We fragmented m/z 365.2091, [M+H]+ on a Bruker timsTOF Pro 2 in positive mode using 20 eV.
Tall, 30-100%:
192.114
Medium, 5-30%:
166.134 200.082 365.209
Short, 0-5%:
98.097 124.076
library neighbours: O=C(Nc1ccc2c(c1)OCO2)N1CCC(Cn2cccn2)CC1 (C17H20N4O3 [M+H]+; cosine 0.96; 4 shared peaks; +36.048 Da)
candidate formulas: C17H33FN2OS2 (0.0 ppm), C20H24N6O (+1.8 ppm), C14H26F2N6O3 (-4.5 ppm), C18H34Cl2N2O (-8.2 ppm); 43 CHNOPSFCl formulas within 10 ppm
formula: C20H24N6O
precursor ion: C20H25N6O+
rdbe: 12
smiles: Cc1nn(-c2ccccc2)cc1NC(=O)N1CCC(Cn2cccn2)CC1
